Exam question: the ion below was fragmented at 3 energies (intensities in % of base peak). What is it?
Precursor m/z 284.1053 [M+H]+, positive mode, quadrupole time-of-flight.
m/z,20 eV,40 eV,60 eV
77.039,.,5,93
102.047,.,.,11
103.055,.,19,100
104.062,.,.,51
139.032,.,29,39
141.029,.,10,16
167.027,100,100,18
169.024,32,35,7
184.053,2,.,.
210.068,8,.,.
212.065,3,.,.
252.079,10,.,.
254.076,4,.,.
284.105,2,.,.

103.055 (C8H7+) becomes the base peak at high energy, while 167.027 (C9H8ClO+) holds that role at low energy.
Peak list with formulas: 167.027 C9H8ClO+, 139.032 C8H8Cl+, 104.062 C8H8+, 103.055 C8H7+, 102.047 C8H6+, 77.039 C6H5+. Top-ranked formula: C14H18ClNO3. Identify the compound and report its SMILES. COC(=O)CC(C)NC(=O)c1cc(C)c(C)cc1Cl.
